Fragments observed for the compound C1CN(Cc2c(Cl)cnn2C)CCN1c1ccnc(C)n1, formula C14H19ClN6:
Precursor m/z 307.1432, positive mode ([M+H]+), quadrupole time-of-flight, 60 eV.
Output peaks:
strong (>30%): 94.0533 [C5H6N2+] 136.0879 122.0721 [C6H8N3+] 123.0794 [C6H9N3+]
medium (5-30%): 129.0221 [C5H6ClN2+] 150.1033 [C8H12N3+] 124.0874 [C6H10N3+] 93.0455 [C5H5N2+]
